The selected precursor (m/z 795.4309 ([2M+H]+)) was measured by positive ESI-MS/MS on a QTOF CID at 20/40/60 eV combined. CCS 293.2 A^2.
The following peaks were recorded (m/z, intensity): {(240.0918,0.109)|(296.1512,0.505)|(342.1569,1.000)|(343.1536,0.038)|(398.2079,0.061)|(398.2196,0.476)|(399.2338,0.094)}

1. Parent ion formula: C42H55N10O6+
2. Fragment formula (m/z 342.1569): C17H20N5O3+
3. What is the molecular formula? C21H27N5O3
4. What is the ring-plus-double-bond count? 11
5. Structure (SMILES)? c1cccc(-n2ncc3c(=O)[nH]c(NC(CC(C)C)C(=O)OC(C)(C)C)nc32)c1
6. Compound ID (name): tert-butyl (2R)-4-methyl-2-({4-oxo-1-phenyl-1H,4H,5H-pyrazolo[3,4-d]pyrimidin-6-yl}amino)pentanoate
